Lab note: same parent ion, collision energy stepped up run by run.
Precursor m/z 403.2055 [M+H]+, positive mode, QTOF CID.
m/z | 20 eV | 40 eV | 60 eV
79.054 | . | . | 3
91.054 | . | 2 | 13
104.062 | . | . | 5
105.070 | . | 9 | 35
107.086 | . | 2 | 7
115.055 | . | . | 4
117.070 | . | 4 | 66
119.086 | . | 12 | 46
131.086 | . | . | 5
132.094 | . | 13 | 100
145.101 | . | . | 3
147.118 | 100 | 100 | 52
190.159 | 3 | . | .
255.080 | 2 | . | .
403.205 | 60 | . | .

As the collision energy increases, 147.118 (C11H15+) gives way to 132.094 (C10H12+) as the dominant ion.
Peak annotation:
147.118 C11H15+; 132.094 C10H12+; 119.086 C9H11+; 117.070 C9H9+; 105.070 C8H9+; 91.054 C7H7+
Q: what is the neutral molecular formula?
C22H30N2O3S
Best-matching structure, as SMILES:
Cc1ccc(S(C)(=O)=O)cc1NC(=O)CN(C)Cc1ccc(C(C)(C)C)cc1
